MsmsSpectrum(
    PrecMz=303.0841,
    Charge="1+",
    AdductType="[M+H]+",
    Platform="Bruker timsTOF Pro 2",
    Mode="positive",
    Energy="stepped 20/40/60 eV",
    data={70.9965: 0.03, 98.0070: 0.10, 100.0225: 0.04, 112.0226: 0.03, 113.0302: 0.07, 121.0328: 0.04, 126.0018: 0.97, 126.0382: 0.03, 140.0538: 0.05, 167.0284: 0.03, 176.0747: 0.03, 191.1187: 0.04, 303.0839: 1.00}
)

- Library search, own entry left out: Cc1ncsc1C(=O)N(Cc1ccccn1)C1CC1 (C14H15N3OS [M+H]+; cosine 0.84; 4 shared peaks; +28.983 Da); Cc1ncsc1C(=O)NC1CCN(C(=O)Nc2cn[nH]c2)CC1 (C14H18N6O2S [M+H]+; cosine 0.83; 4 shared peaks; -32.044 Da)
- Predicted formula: C12H18N2O3S2
- Any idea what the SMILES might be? Cc1ncsc1C(=O)N(C(C)CS(C)(=O)=O)C1CC1
- What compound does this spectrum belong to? N-cyclopropyl-N-(1-methanesulfonylpropan-2-yl)-4-methyl-1,3-thiazole-5-carboxamide
